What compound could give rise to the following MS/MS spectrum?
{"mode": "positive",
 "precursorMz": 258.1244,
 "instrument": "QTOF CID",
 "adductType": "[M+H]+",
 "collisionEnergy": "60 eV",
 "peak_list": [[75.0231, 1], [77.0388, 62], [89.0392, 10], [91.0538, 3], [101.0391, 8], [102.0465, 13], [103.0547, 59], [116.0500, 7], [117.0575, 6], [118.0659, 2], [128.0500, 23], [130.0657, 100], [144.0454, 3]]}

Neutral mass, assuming [M+H]+: 258.1244 - 1.0073 = 257.1171 Da.
16 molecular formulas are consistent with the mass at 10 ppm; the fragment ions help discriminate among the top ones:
C11H16FN3O3 -1.7 ppm, 52%
C14H15N3O2 +2.7 ppm, 99%
C12H20NO3P -3.7 ppm, 52%
C9H16ClN7 +6.0 ppm, 53%
C7H12FN9O +8.7 ppm, 97%
The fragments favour C14H15N3O2 (+2.7 ppm; RDBE 9).
Fragment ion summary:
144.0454 C9H6NO+, loss of C5H10N2O
130.0657 C9H8N+, loss of C5H8N2O2; indolylmethyl (quinolinium)
128.0500 C9H6N+, loss of C5H10N2O2
117.0575 C8H7N+, loss of C6H9N2O2
116.0500 C8H6N+, loss of C6H10N2O2
101.0391 C8H5+, loss of C6H11N3O2
77.0388 C6H5+, loss of C8H11N3O2; phenyl
Explained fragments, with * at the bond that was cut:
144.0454 *C(=O)c1cn(*)c2ccccc12
130.0657 *Cn1cc(*)c2ccccc21
128.0500 *Cn1cc(*)c2ccccc21
117.0575 *c1cn(*)c2ccccc12
Hence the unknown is NC(=O)c1cn(CC(=O)NC2CC2)c2ccccc12, corresponding to C14H15N3O2.
